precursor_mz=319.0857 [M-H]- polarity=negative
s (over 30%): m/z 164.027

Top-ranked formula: C16H17ClN2O3. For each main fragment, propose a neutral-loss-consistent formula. 164.027 C9H7ClN-. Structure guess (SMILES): Cn1c(C(=O)N2CCCC(C(=O)O)C2)c(Cl)c2ccccc21. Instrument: Bruker timsTOF Pro 2. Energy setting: 40 eV. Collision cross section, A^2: 172.7.
